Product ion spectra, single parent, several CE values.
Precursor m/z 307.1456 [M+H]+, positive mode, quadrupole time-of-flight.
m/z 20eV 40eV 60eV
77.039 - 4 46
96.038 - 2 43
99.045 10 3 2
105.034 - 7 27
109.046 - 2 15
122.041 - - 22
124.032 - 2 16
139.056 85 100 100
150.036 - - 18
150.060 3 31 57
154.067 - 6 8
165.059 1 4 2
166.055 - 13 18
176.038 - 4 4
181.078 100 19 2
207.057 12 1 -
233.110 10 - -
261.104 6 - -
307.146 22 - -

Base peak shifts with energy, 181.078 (C9H10FN2O+) first, then 139.056 (C8H8FO+) at the top of the ramp.
FRAGMENTS: 233.110 C13H14FN2O+, 207.057 C10H8FN2O2+, 181.078 C9H10FN2O+, 166.055 C8H7FN2O+, 150.060 C8H7FN2+, 139.056 C8H8FO+, 124.032 C7H5FO+, 109.046 C7H6F+
FORMULA: C16H19FN2O3
SMILES: CCOC1CC(c2nc(Cc3ccc(OC)c(F)c3)no2)C1
NAME: 5-(3-ethoxycyclobutyl)-3-[(3-fluoro-4-methoxyphenyl)methyl]-1,2,4-oxadiazole
